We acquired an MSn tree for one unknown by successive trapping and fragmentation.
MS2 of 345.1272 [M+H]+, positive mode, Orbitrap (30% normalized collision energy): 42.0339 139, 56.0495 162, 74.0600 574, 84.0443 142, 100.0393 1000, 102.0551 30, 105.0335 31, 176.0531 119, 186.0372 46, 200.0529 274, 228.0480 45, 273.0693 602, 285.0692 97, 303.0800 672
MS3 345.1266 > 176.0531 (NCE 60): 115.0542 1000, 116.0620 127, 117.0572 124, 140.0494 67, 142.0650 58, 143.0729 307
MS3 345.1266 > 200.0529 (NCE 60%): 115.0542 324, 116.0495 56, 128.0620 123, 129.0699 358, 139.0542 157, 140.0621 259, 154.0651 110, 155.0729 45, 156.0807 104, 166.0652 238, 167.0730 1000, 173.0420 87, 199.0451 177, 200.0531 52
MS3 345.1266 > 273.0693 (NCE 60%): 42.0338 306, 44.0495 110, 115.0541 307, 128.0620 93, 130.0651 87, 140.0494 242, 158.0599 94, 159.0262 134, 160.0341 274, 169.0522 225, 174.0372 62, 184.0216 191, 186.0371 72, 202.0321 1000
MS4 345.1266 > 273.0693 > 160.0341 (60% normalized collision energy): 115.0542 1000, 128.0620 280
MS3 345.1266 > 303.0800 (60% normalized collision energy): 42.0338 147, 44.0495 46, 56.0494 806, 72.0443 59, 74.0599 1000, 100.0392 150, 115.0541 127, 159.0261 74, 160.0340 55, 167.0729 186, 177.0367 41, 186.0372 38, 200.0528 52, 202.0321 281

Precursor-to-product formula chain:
C18H21N2O3S+ -(C8H11NO3)-> C10H10NS+
C18H21N2O3S+ -(C6H11NO3)-> C12H10NS+
C18H21N2O3S+ -(C4H8O)-> C14H13N2O2S+ -(C4H5N2O2)-> C10H8S+
C18H21N2O3S+ -(C3H6)-> C15H15N2O3S+
Elemental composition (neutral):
C18H20N2O3S
Resolved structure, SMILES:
CC(C)OCC1C(=O)N(c2cccc(-c3cccs3)c2)C(=O)N1C
